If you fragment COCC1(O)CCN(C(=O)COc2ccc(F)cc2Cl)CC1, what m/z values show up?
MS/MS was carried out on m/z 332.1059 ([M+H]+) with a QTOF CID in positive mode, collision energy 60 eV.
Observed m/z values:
79.055(16)
80.050(26)
81.058(22) = C5H7N+
82.066(39) = C5H8N+
85.053(32) = C4H7NO+
94.066(52)
95.030(52) = C6H4F+
95.073(32) = C6H9N+
96.081(100) = C6H10N+
108.984(22) = C6H2Cl+
112.076(22) = C6H10NO+
124.076(22)
128.991(100) = C6H3ClF+
131.006(17) = C6H5ClF+
159.002(15) = C7H5ClFO+
CCS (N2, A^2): 174.8
